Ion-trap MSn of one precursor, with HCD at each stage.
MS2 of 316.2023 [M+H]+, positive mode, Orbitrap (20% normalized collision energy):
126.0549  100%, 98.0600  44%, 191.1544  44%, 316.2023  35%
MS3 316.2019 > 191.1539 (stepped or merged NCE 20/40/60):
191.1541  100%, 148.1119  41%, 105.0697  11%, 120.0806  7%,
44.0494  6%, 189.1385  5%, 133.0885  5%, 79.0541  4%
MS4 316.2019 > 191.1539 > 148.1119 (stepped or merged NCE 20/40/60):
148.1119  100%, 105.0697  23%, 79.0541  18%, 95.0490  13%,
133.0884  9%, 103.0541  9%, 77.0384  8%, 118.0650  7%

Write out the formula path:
C18H26N3O2+ -(C6H7NO2)-> C12H19N2+ -(C2H5N)-> C10H14N+
Q: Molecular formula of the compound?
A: C18H25N3O2
Q: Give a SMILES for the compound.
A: Cc1cccc(C)c1N1CCN(C(=O)CN2CCCC2=O)CC1
